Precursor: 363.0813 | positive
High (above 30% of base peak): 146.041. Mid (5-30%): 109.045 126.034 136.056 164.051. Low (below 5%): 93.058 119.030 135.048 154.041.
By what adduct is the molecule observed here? [M+H]+. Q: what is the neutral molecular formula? C17H15FN2O4S. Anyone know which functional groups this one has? amide, lactam, sulfone, benzene ring, aryl fluoride. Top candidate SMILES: c1cccc(S(C)(=O)=O)c1NC(=O)C1CC(=O)Nc2cc(F)ccc21. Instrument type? Bruker timsTOF Pro 2. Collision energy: 60 eV. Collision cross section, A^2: 173.2.
